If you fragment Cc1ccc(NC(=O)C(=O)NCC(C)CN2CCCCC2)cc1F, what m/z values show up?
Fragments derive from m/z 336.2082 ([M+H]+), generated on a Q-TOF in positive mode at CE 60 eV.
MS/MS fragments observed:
m/z 77.0393: 6.1, m/z 84.0814: 8.3 "C5H10N+", m/z 86.0975: 25.7 "C5H12N+", m/z 95.0301: 2.5 "C6H4F+", m/z 97.0456: 19.5 "C6H6F+", m/z 98.0970: 51.0 "C6H12N+", m/z 109.0455: 14.7 "C7H6F+", m/z 110.0974: 4.0 "C7H12N+", m/z 111.0486: 12.8 "C6H6FN+", m/z 124.0564: 100.0 "C7H7FN+", m/z 126.0720: 15.4 "C7H9FN+", m/z 127.0871: 4.4 "C6H11N2O+", m/z 138.1285: 10.4 "C9H16N+", m/z 140.1443: 10.9 "C9H18N+", m/z 152.0515: 12.8 "C8H7FNO+", m/z 183.1498: 38.9 "C10H19N2O+"
